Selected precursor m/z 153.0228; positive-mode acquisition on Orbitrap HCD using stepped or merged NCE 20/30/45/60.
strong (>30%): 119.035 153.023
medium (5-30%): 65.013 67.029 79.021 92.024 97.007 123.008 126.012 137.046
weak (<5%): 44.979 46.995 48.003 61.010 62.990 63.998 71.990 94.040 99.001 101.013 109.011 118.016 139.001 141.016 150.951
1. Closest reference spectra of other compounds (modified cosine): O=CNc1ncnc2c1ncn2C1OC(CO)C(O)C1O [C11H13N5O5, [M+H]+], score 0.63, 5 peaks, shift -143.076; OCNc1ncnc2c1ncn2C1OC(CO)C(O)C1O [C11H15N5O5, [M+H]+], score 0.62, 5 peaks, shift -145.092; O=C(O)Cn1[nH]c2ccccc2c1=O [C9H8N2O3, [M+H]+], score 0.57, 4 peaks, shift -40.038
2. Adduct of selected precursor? [M+H]+
3. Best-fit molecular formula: C5H4N4S
4. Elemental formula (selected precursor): C5H5N4S+
5. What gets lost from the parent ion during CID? H2S (hydrogen sulfide) to 119.035
6. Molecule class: Organoheterocyclic compounds > Imidazopyrimidines > Purines and purine derivatives
7. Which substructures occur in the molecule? thiol, imidazole, pyrimidine
8. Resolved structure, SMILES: Sc1ncnc2nc[nH]c12
9. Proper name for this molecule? mercaptopurine
